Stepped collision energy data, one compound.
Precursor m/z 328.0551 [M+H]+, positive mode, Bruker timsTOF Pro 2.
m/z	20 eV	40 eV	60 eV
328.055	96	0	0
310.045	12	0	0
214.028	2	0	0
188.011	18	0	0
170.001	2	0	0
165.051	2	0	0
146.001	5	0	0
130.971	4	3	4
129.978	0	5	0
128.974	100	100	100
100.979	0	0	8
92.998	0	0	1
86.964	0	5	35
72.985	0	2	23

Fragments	310.045 C15H11ClF2NO2+; 188.011 C7H7ClNO3+; 128.974 C5H2ClO2+; 72.985 C3H2Cl+
Formula	C15H12ClF2NO3
Smiles	c1(C2CC(O)CN2C(=O)c2ccoc2Cl)cc(F)ccc1F
